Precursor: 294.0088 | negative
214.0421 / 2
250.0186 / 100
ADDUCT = [M-H]-
CANDIDATE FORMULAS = C10H9ClF3N3S (+1.0 ppm), C14H11Cl2NO2 (-2.1 ppm), C5H13Cl2FN5O2P (-2.4 ppm); 30 CHNOPSFCl formulas within 5 ppm
FORMULA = C14H11Cl2NO2
SMILES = O=C(O)Cc1ccccc1Nc1c(Cl)cccc1Cl
NAME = diclofenac
INSTRUMENT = Orbitrap ID-X
COLLISION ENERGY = 20% (normalized)
